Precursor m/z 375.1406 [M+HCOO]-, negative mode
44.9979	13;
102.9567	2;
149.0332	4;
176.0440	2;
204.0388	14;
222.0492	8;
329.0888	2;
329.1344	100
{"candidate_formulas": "C15H20F6O (+1.7 ppm), C13H17F3N6O (+2.4 ppm), C13H20F2N6S (-4.3 ppm), C15H18N6O3 (-5.0 ppm); 29 CHNOPSFCl formulas within 5 ppm", "formula": "C13H17F3N6O", "fragments": "329.1344 C13H16F3N6O-; 204.0388 C7H5F3N3O-; 149.0332 C5H4F3N2-", "smiles": "CCc1nn(C)cc1NC(=O)NCc1cc(C(F)(F)F)nn1C", "instrument": "Orbitrap ID-X", "collision_energy": "20% (normalized)"}
